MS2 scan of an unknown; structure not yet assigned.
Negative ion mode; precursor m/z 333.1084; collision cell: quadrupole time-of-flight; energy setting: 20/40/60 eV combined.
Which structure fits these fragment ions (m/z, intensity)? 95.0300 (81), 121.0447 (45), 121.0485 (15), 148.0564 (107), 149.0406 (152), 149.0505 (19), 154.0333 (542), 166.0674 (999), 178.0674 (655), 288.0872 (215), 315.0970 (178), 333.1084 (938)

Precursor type [M-H]-; M(neutral) = 333.1084 + 1.0073 = 334.1157 Da.
Mass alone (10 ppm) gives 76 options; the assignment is C17H19FN2O2S, error +1.6 ppm, RDBE 9.
Which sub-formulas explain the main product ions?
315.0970 C17H16FN2OS-, loss of water (H2O)
288.0872 C16H15FNOS-, loss of formamide (or NH3 + CO) (CH3NO)
178.0674 C10H9FNO-, loss of C7H9NOS
166.0674 C9H9FNO-, loss of C8H9NOS
154.0333 C7H8NOS-, loss of C10H10FNO
149.0406 C9H6FO-, loss of C8H12N2OS
148.0564 C9H7FN-, loss of C8H11NO2S
95.0300 C6H4F-, loss of C11H14N2O2S
The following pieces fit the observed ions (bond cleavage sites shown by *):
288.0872 *C(CNC(=O)c1cc(C)sc1C)Cc1ccc(F)cc1
178.0674 *CC(Cc1ccc(F)cc1)C(N)=O
166.0674 *C(Cc1ccc(F)cc1)C(N)=O
154.0333 *NC(=O)c1cc(C)sc1C
Here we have 3-[(2,5-dimethylthiophen-3-yl)formamido]-2-[(4-fluorophenyl)methyl]propanamide, C17H19FN2O2S, whose SMILES is Cc1cc(C(=O)NCC(Cc2ccc(F)cc2)C(N)=O)c(C)s1.
